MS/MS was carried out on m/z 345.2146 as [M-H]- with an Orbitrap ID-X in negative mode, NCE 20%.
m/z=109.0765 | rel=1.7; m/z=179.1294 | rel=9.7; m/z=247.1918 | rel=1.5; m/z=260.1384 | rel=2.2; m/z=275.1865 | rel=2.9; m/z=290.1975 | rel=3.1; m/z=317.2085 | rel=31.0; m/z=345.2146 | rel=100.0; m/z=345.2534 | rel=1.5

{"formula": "C16H26N8O", "fragments": "179.1294 C9H15N4-", "smiles": "CCC(C)C(C(=O)Nc1n[nH]c(CCC2CCCC2)n1)n1cnnn1"}
